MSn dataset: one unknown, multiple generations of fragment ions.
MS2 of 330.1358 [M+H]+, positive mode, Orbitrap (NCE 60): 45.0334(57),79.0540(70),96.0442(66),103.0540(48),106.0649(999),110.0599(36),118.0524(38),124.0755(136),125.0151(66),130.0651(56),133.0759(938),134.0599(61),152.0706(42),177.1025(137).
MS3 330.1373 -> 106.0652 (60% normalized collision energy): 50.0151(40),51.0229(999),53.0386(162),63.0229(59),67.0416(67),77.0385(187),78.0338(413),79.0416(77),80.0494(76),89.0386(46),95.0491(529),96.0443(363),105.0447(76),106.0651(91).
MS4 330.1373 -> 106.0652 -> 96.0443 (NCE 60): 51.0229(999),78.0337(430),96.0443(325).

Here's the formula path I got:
C18H21ClN3O+ -(C11H13ClN2O)-> C7H8N+
Chemical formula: C18H20ClN3O. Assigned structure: CCc1cccnc1C(=O)N1CCNCC1c1cccc(Cl)c1.
